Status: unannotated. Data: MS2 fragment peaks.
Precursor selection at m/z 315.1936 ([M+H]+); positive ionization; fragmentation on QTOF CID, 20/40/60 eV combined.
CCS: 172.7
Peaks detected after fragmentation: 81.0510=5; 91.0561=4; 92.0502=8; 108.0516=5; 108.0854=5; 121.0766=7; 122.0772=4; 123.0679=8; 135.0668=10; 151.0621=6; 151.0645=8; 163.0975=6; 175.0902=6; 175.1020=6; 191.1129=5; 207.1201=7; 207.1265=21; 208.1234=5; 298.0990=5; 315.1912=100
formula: C16H22N6O
name: 6-[(2R,4R)-4-methoxy-2-{[(4-methylpyridin-2-yl)amino]methyl}pyrrolidin-1-yl]pyrimidin-4-amine
smiles: COC1CC(CNc2cc(C)ccn2)N(c2cc(N)ncn2)C1
